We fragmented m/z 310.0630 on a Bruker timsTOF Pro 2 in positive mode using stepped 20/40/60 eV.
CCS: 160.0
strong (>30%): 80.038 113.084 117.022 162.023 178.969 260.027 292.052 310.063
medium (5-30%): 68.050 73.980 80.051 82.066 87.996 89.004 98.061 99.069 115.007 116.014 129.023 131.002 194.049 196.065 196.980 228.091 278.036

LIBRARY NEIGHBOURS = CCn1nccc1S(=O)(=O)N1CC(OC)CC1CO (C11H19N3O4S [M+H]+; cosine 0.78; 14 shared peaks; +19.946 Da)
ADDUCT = [M+H]+
FORMULA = C10H16ClN3O4S
FRAGMENTS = 260.027 C9H11ClN3O2S+, 178.969 C4H4ClN2O2S+, 162.023 C5H8NO3S+, 117.022 C4H6ClN2+, 113.084 C6H11NO+
GROUPS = alcohol; methoxy; sulfonamide; pyrrolidine; pyrazole; aryl chloride
NAME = [(2S,4S)-1-[(4-chloro-1-methyl-1H-pyrazol-5-yl)sulfonyl]-4-methoxypyrrolidin-2-yl]methanol
SMILES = COC1CC(CO)N(S(=O)(=O)c2c(Cl)cnn2C)C1
